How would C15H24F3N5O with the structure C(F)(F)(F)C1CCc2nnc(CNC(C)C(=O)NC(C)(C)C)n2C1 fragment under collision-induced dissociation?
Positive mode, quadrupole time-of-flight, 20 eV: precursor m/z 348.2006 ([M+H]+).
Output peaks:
>30%: 192.0752 [C7H9F3N3+] / 247.1171 [C10H14F3N4+] / 348.2010 [C15H25F3N5O+]
5-30%: 157.1342 [C8H17N2O+] / 275.1119 [C11H14F3N4O+]
<5%: 101.0713 [C4H9N2O+] / 292.1384 [C11H17F3N5O+]
CCS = 182.7
